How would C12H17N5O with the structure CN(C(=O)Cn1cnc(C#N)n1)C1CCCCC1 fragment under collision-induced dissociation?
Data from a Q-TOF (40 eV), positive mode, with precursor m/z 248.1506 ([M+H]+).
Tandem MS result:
70.0662;10
72.0461;7
79.0556;12
80.0250;4
81.0712;24
83.0866;72
95.0360;4
107.0356;18
112.1128;100
126.1285;58
148.0624;12
166.0724;7
CCS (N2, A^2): 166.8
